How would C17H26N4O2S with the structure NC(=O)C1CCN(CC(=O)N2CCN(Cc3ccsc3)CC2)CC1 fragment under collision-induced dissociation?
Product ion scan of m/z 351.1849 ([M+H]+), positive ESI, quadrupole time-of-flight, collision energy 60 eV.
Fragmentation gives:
79.054 ... 24 C6H7+, 80.050 ... 23 C5H6N+, 81.058 ... 28 C5H7N+, 84.081 ... 67 C5H10N+, 94.066 ... 77 C6H8N+, 95.073 ... 32 C6H9N+, 96.081 ... 521 C6H10N+, 97.011 ... 114 C5H5S+
98.061 ... 553 C5H8NO+, 98.097 ... 25 C6H12N+, 112.076 ... 378 C6H10NO+, 123.091 ... 21 C7H11N2+, 124.076 ... 82 C7H10NO+, 141.103 ... 999 C7H13N2O+
